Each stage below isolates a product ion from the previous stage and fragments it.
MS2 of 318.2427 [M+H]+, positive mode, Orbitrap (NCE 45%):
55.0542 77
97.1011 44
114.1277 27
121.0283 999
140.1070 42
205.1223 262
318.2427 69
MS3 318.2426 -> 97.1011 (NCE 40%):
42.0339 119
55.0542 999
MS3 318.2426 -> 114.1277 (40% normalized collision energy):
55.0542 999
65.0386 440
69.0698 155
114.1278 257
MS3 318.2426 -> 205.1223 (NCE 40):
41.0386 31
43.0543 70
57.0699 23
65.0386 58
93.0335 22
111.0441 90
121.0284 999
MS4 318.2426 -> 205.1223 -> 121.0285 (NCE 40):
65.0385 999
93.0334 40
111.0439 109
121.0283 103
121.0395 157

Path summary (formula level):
C20H32NO2+ -(C13H19NO2)-> C7H13+
C20H32NO2+ -(C13H16O2)-> C7H16N+
C20H32NO2+ -(C7H15N)-> C13H17O2+ -(C6H12)-> C7H5O2+
Formula: C20H31NO2
Smiles: CCCCCCOc1ccc(C(=O)N2CC(C)CC(C)C2)cc1
Name: (3,5-dimethylpiperidin-1-yl)[4-(hexyloxy)phenyl]methanone
